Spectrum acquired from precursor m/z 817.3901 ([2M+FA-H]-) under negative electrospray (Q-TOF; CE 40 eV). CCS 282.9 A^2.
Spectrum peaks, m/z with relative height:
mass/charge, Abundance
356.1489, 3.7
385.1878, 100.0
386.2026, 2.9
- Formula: C20H26N4O4
